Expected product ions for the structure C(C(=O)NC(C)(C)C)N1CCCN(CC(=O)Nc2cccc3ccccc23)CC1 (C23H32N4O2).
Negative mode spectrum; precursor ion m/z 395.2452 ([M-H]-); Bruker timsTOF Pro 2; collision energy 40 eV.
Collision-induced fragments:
(142.067 999) C10H8N-, (155.119 69) C8H15N2O-, (196.145 178) C10H18N3O-, (224.178 27) C12H22N3O-, (296.177 167) C18H22N3O-,
(395.245 420) C23H31N4O2-
